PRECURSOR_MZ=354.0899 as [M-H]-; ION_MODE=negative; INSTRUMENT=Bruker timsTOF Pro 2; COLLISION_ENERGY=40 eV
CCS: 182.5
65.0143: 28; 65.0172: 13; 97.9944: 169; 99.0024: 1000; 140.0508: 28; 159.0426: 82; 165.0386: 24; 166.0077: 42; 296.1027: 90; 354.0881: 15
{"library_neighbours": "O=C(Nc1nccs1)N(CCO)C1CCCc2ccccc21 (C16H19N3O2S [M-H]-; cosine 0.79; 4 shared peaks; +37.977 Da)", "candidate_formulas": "C16H16F3N3OS (+1.6 ppm), C15H21ClF3NOS (-3.6 ppm), C12H15FN7O3P (+3.9 ppm), C8H21ClF2N5O4P (-4.5 ppm), C11H23ClN5O2PS (-7.6 ppm); 98 CHNOPSFCl formulas within 10 ppm", "formula": "C16H16F3N3OS", "precursor_ion": "C16H15F3N3OS-", "smiles": "O=C(CN(Cc1ccc(C(F)(F)F)cc1)C1CC1)Nc1nccs1", "name": "2-[cyclopropyl({[4-(trifluoromethyl)phenyl]methyl})amino]-N-(1,3-thiazol-2-yl)acetamide"}
